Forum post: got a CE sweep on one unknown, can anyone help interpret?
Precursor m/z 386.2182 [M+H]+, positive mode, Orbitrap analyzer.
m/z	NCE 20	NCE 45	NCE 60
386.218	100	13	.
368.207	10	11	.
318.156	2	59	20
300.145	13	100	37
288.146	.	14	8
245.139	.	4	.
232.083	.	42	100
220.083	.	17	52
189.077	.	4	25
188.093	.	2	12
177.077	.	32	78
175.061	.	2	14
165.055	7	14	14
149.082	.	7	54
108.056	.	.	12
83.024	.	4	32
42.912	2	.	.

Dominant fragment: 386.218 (C20H28N5O3+) at low energy, 232.083 (C10H10N5O2+) at high energy.
Q: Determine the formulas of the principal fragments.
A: 368.207 C20H26N5O2+, 318.156 C15H20N5O3+, 300.145 C15H18N5O2+, 288.146 C14H18N5O2+, 232.083 C10H10N5O2+, 220.083 C9H10N5O2+, 188.093 C9H10N5+
Q: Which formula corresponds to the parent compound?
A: C20H27N5O3
Q: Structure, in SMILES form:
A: Cc1cn2c3c(=O)n(CC(=O)C(C)(C)C)c(=O)n(C)c3nc2n1C1CCCC1
